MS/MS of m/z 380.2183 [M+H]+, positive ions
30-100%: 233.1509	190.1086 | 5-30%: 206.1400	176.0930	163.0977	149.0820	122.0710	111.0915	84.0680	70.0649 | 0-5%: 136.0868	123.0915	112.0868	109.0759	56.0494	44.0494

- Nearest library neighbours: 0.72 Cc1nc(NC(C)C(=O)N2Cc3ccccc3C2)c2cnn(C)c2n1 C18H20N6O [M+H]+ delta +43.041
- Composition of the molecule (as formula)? C20H25N7O
- Common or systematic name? 4-{3-ETHYL-[1,2,4]TRIAZOLO[4,3-B]PYRIDAZIN-7-YL}-N-(4-ETHYLPHENYL)PIPERAZINE-1-CARBOXAMIDE
- Predicted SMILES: CCc1ccc(NC(=O)N2CCN(c3cnn4c(CC)nnc4c3)CC2)cc1
- Which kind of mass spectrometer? Orbitrap ID-X
- Energy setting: NCE 60
